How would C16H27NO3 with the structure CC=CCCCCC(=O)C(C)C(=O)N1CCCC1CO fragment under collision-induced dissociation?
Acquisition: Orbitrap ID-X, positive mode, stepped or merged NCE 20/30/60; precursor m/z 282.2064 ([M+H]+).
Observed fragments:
BEGIN PEAKS
{55.0540, 0.40} (C4H7+)
{56.0493, 0.17} (C3H6N+)
{67.0540, 0.15} (C5H7+)
{81.0696, 0.17} (C6H9+)
{84.0804, 0.85} (C5H10N+)
{85.0645, 0.13} (C5H9O+)
{102.0910, 1.00} (C5H12NO+)
{125.0957, 0.14} (C8H13O+)
{128.0703, 0.31} (C6H10NO2+)
{140.1068, 0.15} (C8H14NO+)
{264.1958, 0.41} (C16H26NO2+)
{282.2066, 0.83} (C16H28NO3+)
END PEAKS
